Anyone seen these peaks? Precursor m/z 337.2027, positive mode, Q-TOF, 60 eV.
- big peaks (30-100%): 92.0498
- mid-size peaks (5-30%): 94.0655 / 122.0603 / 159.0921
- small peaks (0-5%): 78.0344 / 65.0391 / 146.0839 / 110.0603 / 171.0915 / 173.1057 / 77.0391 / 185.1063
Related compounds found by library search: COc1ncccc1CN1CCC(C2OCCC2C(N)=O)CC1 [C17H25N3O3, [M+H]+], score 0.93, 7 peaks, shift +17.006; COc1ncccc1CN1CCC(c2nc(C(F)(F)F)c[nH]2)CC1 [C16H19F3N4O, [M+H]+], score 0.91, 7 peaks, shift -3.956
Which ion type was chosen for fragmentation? [M+H]+
Formula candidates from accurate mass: C20H24N4O (+1.2 ppm), C20H32S2 (+2.6 ppm), C14H29ClN4O3 (+7.7 ppm), C17H34ClO2P (-9.1 ppm); 27 CHNOPSFCl formulas within 10 ppm
Q: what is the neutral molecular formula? C20H24N4O
Which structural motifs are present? methoxy; tertiary amine; benzene ring; pyridine; piperidine; imidazole
Q: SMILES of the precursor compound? COc1ncccc1CN1CCCC(c2nc3cc(C)ccc3[nH]2)C1
Name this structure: 2-{1-[(2-methoxypyridin-3-yl)methyl]piperidin-3-yl}-5-methyl-1H-1,3-benzodiazole
